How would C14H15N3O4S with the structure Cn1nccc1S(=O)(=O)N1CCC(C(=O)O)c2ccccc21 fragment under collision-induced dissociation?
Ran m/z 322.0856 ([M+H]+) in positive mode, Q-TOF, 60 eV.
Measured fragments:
s above 30% of base peak: 130.0657, 132.0812. m 5-30%: 81.0457, 83.0610, 103.0549, 115.0548, 117.0579. w below 5%: 77.0393, 82.0537, 105.0702, 120.0809.
